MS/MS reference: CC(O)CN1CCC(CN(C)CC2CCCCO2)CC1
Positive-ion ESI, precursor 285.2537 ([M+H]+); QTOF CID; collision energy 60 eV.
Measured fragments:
[69.0694,6] C5H9+ | [70.0645,4] C4H8N+ | [98.0965,100] C6H12N+ | [102.0914,5] C5H12NO+ | [138.1290,4] C9H16N+ | [156.1386,75] C9H18NO+
CCS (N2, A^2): 164.0
